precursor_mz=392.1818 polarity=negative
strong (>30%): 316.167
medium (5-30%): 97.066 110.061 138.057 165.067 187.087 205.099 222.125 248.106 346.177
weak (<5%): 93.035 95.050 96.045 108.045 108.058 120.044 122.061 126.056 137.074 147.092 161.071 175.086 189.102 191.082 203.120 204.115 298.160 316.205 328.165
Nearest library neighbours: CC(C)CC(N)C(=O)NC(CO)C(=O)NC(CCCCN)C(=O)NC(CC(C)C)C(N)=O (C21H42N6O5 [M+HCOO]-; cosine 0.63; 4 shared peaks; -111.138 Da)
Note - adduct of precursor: [M+HCOO]-
Which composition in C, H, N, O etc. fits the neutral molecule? C18H25N3O4
Note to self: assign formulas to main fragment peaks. 346.177 C18H24N3O4-; 316.167 C17H22N3O3-; 222.125 C11H16N3O2-; 205.099 C11H13N2O2-; 165.067 C8H9N2O2-; 138.057 C7H8NO2-; 110.061 C6H8NO-; 97.066 C6H9O-
Identify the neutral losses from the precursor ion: CH2O2 (formic acid from the adduct) to 346.177
How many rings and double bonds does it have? 8
SMILES: O=C(CC1=CCOCC1)NCC1CC(c2nc(C3CC3)no2)CC1O
Instrument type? Bruker timsTOF Pro 2
Collision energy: 40 eV
CCS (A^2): 202.2
